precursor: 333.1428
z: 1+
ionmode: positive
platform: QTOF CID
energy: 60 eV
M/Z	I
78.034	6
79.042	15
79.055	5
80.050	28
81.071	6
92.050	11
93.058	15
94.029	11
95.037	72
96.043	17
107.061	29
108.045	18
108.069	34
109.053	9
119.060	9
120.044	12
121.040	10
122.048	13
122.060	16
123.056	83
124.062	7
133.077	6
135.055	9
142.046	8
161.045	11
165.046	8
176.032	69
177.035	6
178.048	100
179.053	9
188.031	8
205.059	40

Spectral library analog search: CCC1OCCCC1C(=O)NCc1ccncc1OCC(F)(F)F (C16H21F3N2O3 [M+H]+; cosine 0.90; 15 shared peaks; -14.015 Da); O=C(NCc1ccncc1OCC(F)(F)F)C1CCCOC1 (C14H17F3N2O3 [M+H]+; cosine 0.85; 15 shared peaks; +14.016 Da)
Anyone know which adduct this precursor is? [M+H]+
Formulas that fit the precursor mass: C17H23ClF2O2 (+0.2 ppm), C15H19F3N2O3 (+2.2 ppm), C12H21ClN6O3 (-2.5 ppm), C8H25ClN8S2 (+7.0 ppm), C10H26ClN4O4P (-7.5 ppm); 61 CHNOPSFCl formulas within 10 ppm
Chemical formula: C15H19F3N2O3
Give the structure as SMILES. CC1OCCCC1C(=O)NCc1ccncc1OCC(F)(F)F
What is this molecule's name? (2S,3S)-2-methyl-N-{[3-(2,2,2-trifluoroethoxy)pyridin-4-yl]methyl}oxane-3-carboxamide
